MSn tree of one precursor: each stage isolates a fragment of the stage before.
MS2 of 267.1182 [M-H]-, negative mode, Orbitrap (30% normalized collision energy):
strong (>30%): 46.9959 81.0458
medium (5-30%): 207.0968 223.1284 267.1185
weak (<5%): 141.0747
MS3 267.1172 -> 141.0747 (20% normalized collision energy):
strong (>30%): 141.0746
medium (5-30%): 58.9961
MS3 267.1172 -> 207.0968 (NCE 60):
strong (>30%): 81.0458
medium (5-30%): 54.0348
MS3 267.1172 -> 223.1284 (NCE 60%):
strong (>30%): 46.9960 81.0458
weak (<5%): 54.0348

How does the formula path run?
C13H19N2O2S- -(C5H6N2O2)-> C8H13S-
C13H19N2O2S- -(C2H4O2)-> C11H15N2S-
C13H19N2O2S- -(CO2)-> C12H19N2S-
formula	C13H20N2O2S
smiles	CSCC1CCC(C(=O)O)(n2cc(C)cn2)CC1
